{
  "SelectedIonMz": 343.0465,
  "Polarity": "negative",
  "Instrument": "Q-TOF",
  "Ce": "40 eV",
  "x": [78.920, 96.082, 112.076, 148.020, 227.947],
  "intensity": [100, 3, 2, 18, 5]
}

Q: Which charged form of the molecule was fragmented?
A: [M-H]-
Q: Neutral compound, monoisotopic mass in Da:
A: 344.0536
Q: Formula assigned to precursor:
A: C14H17BrFN2O2-
Q: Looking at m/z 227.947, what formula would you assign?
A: C8H4BrFNO-
Q: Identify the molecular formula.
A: C14H18BrFN2O2
Q: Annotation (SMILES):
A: c1(F)ccc(Br)c(CNC(=O)N2CCC(C)C2CO)c1
